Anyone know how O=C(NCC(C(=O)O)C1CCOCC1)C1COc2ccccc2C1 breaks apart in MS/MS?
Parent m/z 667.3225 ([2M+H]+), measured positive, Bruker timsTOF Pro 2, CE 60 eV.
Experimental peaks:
139.0764 (999, C8H11O2+), 316.1548 (761, C18H22NO4+), 95.0502 (526, C6H7O+), 190.0877 (426, C11H12NO2+), 178.0973 (201), 109.0661 (181, C7H9O+), 144.1021 (174, C7H14NO2+), 157.0861 (173, C8H13O3+)
Collision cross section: 250.1
